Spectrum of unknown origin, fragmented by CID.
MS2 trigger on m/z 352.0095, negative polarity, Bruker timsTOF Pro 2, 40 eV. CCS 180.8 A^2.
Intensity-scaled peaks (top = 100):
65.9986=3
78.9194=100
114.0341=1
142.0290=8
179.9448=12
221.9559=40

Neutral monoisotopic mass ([M-H]-): 352.0095 + 1.0073 = 353.0168 Da
Elemental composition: C17H12BrN3O, +1.1 ppm, RDBE 13.
Annotated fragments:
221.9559 C9H5BrNO-, loss of C8H6N2
142.0290 C9H4NO-, loss of C8H7BrN2
78.9194 Br-, loss of C17H11N3O; bromide
Everything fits N#Cc1ccc(NCc2ncc(-c3cccc(Br)c3)o2)cc1, a C17H12BrN3O molecule.
